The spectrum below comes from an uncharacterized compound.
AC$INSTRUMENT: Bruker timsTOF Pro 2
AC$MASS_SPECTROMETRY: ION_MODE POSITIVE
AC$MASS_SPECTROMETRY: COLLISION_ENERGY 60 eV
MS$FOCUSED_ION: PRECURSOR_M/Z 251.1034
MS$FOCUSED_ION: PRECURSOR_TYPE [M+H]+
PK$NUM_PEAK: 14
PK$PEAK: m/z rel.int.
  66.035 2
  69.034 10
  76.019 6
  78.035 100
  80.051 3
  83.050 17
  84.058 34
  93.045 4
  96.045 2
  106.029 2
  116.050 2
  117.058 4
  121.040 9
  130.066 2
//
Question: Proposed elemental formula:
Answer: C12H14N2O4
Question: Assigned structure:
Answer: CC1(NC(=O)c2ccnc(C(=O)O)c2)CCOC1
